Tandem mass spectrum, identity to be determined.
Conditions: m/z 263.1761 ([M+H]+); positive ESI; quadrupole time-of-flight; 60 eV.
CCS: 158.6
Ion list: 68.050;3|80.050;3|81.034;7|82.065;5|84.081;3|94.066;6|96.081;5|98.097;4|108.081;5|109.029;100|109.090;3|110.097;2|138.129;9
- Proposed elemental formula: C15H22N2O2
- Translate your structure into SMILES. Cc1ccoc1C(=O)NCC1CCN(C2CC2)CC1
